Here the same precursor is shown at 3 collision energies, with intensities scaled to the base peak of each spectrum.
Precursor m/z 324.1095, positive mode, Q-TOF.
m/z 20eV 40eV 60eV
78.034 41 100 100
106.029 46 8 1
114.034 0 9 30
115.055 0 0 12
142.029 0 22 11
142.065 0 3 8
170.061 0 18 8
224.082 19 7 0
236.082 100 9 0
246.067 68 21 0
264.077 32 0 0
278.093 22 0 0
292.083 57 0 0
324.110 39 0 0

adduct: [M+H]+
fragments: 292.083 C15H10N5O2+, 106.029 C6H4NO+, 78.034 C5H4N+
formula: C16H13N5O3
smiles: C(=O)(Nc1cccc(-n2cc(C(=O)OC)nn2)c1)c1ccccn1
name: methyl 1-[3-(pyridine-2-amido)phenyl]-1H-1,2,3-triazole-4-carboxylate
